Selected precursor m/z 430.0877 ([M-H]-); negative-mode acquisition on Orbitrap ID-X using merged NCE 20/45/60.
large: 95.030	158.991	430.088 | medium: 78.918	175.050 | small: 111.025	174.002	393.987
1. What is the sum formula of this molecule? C20H18FN3O5S
2. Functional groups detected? amide, imide, sulfonamide, benzene ring, pyrrolidine, aryl fluoride
3. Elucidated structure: CN1C(=O)c2cccc(NC(=O)C3CCCN3S(=O)(=O)c3ccc(F)cc3)c2C1=O
